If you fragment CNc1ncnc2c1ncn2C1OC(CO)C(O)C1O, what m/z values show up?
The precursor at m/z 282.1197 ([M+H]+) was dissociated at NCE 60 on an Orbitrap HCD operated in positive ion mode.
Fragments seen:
Strong, above 30% of base peak	150.0775 [C6H8N5+]
Medium, 5-30%	94.0398 / 123.0664
Weak, below 5%	57.0333 [C3H5O+] / 57.0445 / 133.0508 [C6H5N4+]
